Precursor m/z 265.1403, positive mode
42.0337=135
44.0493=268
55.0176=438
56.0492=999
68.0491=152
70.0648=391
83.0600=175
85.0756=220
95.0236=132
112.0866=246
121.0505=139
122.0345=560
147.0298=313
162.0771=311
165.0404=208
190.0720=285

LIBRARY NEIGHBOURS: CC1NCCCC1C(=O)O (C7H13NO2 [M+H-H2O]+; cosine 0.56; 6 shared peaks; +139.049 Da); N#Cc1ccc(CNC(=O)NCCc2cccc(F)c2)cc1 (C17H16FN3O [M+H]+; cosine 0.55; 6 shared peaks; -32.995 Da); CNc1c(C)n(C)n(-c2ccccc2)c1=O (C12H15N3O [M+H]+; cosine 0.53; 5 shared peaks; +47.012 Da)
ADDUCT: [M+H]+
FORMULA: C11H16N6O2
FRAGMENTS: 190.0720 C8H8N5O+; 165.0404 C6H5N4O2+; 162.0771 C7H8N5+; 147.0298 C6H3N4O+; 85.0756 C4H9N2+; 70.0648 C4H8N+; 56.0492 C3H6N+; 44.0493 C2H6N+
SMILES: N1CCN(c2nc3nc(COC)cc(=O)n3[nH]2)CC1
INSTRUMENT: Orbitrap ID-X
COLLISION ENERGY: 60% (normalized)
